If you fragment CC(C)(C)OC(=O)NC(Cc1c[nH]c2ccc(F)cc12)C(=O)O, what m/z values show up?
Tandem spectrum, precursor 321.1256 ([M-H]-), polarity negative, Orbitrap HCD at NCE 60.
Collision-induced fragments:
160.056 999
148.056 351
100.003 150
72.009 132
41.998 69
134.041 61
